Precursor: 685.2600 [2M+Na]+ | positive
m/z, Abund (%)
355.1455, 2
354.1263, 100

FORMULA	C17H21N3O2S
INSTRUMENT	Bruker timsTOF Pro 2
COLLISION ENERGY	60 eV
CCS	243.4
